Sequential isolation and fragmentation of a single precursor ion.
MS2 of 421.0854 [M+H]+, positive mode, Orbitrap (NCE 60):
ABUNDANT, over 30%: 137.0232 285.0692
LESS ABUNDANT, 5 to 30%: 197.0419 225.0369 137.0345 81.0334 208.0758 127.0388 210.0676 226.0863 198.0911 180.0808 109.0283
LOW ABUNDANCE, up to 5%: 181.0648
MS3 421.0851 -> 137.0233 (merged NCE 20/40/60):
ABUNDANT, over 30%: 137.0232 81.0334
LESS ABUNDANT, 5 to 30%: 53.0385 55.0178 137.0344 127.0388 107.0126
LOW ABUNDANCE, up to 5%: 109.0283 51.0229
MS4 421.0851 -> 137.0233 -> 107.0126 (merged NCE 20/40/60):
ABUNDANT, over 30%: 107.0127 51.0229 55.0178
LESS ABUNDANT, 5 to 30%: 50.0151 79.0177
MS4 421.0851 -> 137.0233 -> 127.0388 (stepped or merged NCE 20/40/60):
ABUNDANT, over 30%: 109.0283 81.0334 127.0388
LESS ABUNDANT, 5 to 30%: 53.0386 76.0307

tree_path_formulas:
C22H17N2O5S+ -(C15H12N2O2S)-> C7H5O3+ -(CH2O)-> C6H3O2+
FORMULA: C22H16N2O5S
NAME: COH29
SMILES: c1c(-c2nc(NC(=O)c3ccc(O)c(O)c3)sc2-c2ccccc2)ccc(O)c1O
